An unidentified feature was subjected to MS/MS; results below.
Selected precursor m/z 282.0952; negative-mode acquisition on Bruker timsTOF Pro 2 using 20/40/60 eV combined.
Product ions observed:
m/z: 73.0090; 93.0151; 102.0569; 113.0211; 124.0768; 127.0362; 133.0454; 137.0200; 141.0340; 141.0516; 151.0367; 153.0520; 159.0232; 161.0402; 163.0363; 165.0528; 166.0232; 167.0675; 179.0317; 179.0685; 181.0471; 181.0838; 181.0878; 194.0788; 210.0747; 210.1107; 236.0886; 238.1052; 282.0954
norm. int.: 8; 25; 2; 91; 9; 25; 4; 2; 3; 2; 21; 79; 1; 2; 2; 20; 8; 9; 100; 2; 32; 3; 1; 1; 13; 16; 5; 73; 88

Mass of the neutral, [M-H]- basis: 282.0952 + 1.0073 = 283.1025 Da
Formula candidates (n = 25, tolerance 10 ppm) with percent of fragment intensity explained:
C9H21N3O3S2 +0.2 ppm, 94%
C9H13N7O4 -1.5 ppm, 89%
C14H15F2NO3 +1.7 ppm, 98%
C8H17N3O8 +3.2 ppm, 92%
C8H16F2N5O2P +5.3 ppm, 94%
Annotation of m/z 93.0151 as C6H2F- requires C14H15F2NO3; C9H21N3O3S2 cannot supply it.
Fragment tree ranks C14H15F2NO3 first (+1.7 ppm, RDBE 7).
Fragment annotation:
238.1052 C13H14F2NO-, loss of carbon dioxide (CO2)
181.0471 C10H7F2O-, loss of C4H7NO2
179.0317 C10H5F2O-, loss of C4H9NO2
165.0528 C10H7F2-, loss of C4H7NO3
153.0520 C9H7F2-, loss of C5H7NO3
151.0367 C9H5F2-, loss of C5H9NO3
127.0362 C7H5F2-, loss of C7H9NO3
113.0211 C6H3F2-, loss of C8H11NO3
93.0151 C6H2F-, loss of C8H12FNO3
Substructure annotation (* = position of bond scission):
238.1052 *CN(CC)C(=O)C1CC1c1ccc(F)c(F)c1
181.0471 *C(=O)C1CC1c1ccc(F)c(F)c1
179.0317 *C(=O)C1CC1c1ccc(F)c(F)c1
153.0520 *C1CC1c1ccc(F)c(F)c1
The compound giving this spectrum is 2-{1-[2-(3,4-difluorophenyl)cyclopropyl]-N-ethylformamido}acetic acid, C14H15F2NO3, SMILES CCN(CC(=O)O)C(=O)C1CC1c1ccc(F)c(F)c1.
